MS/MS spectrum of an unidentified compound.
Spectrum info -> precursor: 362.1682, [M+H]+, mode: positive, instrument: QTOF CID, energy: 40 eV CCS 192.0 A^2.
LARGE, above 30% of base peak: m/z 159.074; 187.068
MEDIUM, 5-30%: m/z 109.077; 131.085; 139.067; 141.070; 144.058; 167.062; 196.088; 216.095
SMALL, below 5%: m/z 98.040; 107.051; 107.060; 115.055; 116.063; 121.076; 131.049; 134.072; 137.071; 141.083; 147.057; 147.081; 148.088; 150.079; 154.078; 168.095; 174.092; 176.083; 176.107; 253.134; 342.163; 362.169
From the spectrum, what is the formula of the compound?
C19H21F2N3O2
Structure, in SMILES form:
Cc1nn(C(F)F)c(C)c1CC(=O)N1CC=C(c2ccc(O)cc2)CC1
